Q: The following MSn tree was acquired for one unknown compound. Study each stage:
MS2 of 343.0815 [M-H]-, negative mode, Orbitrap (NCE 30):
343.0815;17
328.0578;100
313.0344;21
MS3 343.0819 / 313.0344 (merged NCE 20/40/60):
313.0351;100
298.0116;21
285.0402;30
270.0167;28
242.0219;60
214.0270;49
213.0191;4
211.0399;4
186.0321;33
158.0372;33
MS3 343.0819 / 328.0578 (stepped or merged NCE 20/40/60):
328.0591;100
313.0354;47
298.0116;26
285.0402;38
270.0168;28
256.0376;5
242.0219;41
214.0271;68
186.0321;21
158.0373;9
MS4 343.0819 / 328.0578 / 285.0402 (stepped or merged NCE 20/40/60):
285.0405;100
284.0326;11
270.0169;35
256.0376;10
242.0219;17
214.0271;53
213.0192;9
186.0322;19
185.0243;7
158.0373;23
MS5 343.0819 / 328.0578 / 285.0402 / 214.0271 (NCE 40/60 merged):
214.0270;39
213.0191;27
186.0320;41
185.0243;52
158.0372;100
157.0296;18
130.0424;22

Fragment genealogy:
C18H15O7-, minus C2H6 gives C16H9O7-
C18H15O7-, minus CH3 gives C17H12O7-, minus C2H3O gives C15H9O6-
formula: C18H16O7
np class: Polyketides; Polycyclic aromatic polyketides; Anthraquinones and anthrones
smiles: COc1cc2c(c(O)c1OC)C(=O)c1c(cc(C)c(O)c1OC)C2=O
name: Obtusin
main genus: Senna
